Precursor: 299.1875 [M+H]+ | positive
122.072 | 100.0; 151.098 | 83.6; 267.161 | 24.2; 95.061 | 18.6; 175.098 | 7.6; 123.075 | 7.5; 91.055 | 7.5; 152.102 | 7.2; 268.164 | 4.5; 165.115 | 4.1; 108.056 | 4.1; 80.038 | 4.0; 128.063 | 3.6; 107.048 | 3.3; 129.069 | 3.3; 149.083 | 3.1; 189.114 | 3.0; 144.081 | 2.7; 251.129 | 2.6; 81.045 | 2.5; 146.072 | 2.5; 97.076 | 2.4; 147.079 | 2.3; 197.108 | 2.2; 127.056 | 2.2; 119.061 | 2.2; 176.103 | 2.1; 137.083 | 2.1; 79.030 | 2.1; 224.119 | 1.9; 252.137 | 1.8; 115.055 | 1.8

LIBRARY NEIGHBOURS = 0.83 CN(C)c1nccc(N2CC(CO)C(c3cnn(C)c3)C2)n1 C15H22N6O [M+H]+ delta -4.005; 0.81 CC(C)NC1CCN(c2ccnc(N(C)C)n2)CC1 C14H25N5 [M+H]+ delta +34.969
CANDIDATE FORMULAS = C14H23FN4O2 (-0.9 ppm), C17H22N4O (+2.9 ppm), C9H26N6O3S (+5.1 ppm), C12H22F4N4 (+7.3 ppm); 16 CHNOPSFCl formulas within 10 ppm
FORMULA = C17H22N4O
PRECURSOR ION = C17H23N4O+
FRAGMENTS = 267.161 C16H19N4+; 175.098 C9H11N4+; 165.115 C8H13N4+; 151.098 C7H11N4+; 122.072 C6H8N3+; 108.056 C5H6N3+; 91.055 C7H7+; 80.038 C4H4N2+
SMILES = CN(C)c1nccc(N2CCC(CO)(c3ccccc3)C2)n1
NAME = {1-[2-(dimethylamino)pyrimidin-4-yl]-3-phenylpyrrolidin-3-yl}methanol
INSTRUMENT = Bruker timsTOF Pro 2
COLLISION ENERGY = 60 eV
CCS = 173.3
